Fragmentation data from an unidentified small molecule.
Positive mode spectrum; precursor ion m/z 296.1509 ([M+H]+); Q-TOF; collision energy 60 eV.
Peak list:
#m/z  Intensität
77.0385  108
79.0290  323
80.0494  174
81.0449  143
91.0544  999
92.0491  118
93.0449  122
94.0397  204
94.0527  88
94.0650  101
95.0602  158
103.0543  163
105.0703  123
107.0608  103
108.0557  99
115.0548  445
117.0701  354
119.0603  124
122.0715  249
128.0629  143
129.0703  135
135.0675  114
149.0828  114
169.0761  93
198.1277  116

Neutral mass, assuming [M+H]+: 296.1509 - 1.0073 = 295.1436 Da.
10 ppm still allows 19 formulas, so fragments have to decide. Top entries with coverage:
C16H17N5O +1.1 ppm, 100%
C13H18FN5O2 -2.8 ppm, 98%
C14H22N3O2P -4.5 ppm, 98%
C15H22ClN3O -5.1 ppm, 96%
Candidate C16H17N5O preferred (+1.1 ppm, RDBE 11); candidates such as C13H18FN5O2 achieve the same coverage only with more heteroatom kinds.
Which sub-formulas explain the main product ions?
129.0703 C10H9+, loss of C6H9N5O
128.0629 C10H8+, loss of C6H10N5O
117.0701 C9H9+, loss of C7H9N5O
115.0548 C9H7+, loss of C7H11N5O
103.0543 C8H7+, loss of C8H11N5O
91.0544 C7H7+, loss of C9H11N5O; benzyl/tropylium
80.0494 C5H6N+, loss of C11H12N4O
Substructure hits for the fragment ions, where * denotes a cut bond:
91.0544 *C(*)c1ccccc1
80.0494 *C1CCN(*)CC1
Identification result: 6-(4-phenylpiperidin-1-yl)-2H,3H-[1,2,4]triazolo[4,3-b]pyridazin-3-one (C16H17N5O) with SMILES O=c1[nH]nc2ccc(N3CCC(c4ccccc4)CC3)nn12.
